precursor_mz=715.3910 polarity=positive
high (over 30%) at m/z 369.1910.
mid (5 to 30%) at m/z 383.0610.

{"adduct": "[2M+Na]+", "formula": "C18H26N4O3", "precursor_ion": "C36H52N8NaO6+", "instrument": "Bruker timsTOF Pro 2", "collision_energy": "stepped 20/40/60 eV", "ccs": "263.9"}
